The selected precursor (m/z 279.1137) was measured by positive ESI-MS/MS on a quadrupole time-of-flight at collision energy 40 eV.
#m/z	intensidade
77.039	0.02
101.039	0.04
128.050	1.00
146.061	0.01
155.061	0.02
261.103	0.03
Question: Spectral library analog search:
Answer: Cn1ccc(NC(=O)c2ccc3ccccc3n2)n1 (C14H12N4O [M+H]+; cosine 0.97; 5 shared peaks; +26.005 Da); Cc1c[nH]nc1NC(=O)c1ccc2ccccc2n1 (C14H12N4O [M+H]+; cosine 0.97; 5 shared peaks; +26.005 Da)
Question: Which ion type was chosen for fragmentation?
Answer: [M+H]+
Question: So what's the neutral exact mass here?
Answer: 278.1055
Question: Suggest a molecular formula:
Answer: C17H14N2O2
Question: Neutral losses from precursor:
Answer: H2O (water) to 261.103
Question: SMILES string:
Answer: Cc1ccc(NC(=O)c2nccc3ccccc23)cc1O
